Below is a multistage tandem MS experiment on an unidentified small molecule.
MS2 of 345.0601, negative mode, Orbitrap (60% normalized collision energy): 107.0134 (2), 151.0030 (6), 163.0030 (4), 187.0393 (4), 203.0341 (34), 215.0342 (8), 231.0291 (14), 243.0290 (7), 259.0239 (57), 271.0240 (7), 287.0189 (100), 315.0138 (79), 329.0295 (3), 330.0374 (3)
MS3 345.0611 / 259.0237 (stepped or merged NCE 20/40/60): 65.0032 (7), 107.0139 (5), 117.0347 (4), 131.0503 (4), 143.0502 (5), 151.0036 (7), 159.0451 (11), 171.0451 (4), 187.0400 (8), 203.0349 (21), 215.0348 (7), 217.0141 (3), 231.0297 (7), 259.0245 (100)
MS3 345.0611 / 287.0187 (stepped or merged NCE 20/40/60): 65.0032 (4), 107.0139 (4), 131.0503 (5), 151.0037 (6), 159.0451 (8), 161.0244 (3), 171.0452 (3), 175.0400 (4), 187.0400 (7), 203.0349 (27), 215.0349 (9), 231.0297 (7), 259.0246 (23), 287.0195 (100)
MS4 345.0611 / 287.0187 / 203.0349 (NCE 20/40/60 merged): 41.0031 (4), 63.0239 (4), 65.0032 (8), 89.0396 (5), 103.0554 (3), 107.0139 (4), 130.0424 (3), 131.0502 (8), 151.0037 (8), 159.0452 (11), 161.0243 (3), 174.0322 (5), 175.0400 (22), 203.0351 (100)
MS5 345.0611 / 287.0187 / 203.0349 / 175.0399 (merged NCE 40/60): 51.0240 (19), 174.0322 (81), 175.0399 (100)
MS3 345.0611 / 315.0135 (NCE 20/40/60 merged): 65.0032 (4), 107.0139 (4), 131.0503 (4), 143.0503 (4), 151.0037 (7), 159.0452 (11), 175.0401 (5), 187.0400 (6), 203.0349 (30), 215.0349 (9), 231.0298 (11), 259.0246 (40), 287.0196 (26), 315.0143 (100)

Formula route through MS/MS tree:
C17H13O8-, minus C3H6O gives C14H7O7-
C17H13O8-, minus C2H6 gives C15H7O8-
{"adduct": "[M-H]-", "formula": "C17H14O8", "np_class": "Shikimates and Phenylpropanoids / Flavonoids", "smiles": "COc1cc(-c2oc3cc(O)cc(O)c3c(=O)c2O)cc(OC)c1O", "name": "Syringetin"}
